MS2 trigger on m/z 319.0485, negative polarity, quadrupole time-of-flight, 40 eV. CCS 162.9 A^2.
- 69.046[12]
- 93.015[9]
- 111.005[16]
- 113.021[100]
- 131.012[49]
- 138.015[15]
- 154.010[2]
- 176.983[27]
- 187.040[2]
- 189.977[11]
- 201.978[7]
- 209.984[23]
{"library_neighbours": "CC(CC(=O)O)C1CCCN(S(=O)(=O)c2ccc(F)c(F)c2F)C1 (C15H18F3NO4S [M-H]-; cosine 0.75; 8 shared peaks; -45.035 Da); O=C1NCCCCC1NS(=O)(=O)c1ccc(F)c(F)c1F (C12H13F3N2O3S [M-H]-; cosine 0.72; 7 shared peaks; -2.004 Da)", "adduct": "[M-H]-", "neutral_mass": "320.0555", "candidate_formulas": "C11H11F3N4O2S (+0.9 ppm), C13H15ClF2N2OS (-1.2 ppm), C15H13ClN2O4 (-1.9 ppm), C9H10F6N4S (+8.6 ppm); 87 CHNOPSFCl formulas within 10 ppm", "formula": "C11H11F3N4O2S", "smiles": "CCn1cnnc1CNS(=O)(=O)c1ccc(F)c(F)c1F"}
